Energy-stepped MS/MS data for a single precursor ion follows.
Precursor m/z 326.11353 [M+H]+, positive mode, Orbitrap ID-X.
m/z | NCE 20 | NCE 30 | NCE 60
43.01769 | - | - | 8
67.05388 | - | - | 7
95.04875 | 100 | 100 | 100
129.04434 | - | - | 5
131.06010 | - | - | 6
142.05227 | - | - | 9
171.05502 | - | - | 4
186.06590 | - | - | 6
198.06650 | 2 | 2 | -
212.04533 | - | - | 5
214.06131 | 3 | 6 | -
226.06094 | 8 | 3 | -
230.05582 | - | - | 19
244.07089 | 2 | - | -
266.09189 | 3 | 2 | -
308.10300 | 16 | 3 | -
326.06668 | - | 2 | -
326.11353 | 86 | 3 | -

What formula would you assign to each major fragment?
308.10300 C17H14N3O3+; 230.05582 C11H8N3O3+; 95.04875 C6H7O+
Give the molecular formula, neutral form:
C17H15N3O4
Canonical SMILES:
Cc1ccc(CC(=O)Nc2cccc(-n3ccc(C(=O)O)n3)c2)o1
